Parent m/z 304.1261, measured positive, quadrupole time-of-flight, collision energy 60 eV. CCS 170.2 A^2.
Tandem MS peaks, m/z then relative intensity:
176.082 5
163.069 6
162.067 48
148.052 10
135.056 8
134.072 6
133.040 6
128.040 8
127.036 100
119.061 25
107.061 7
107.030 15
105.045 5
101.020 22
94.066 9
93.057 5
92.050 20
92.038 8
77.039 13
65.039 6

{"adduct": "[M+H]+", "neutral_mass": "303.1183", "precursor_ion": "C16H16F2N3O+", "fragments": "176.082 C9H10N3O+; 162.067 C8H8N3O+; 148.052 C7H6N3O+; 135.056 C7H7N2O+; 133.040 C7H5N2O+; 127.036 C7H5F2+; 77.039 C6H5+", "diagnostic_ions": "77.039 = phenyl", "formula": "C16H15F2N3O", "rdbe": "10", "groups": "amide, benzene ring, pyrimidine, aryl fluoride", "smiles": "CN(Cc1ccc(F)c(F)c1)C(=O)c1cncnc1C1CC1"}
